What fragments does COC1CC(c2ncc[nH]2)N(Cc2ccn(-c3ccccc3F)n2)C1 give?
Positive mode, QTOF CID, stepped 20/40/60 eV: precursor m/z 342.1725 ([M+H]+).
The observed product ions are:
342.173 (9) 274.136 (72) 242.110 (7) 175.068 (100)
148.057 (7) 135.049 (10) 128.051 (3) 122.041 (3)
Collision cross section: 178.1
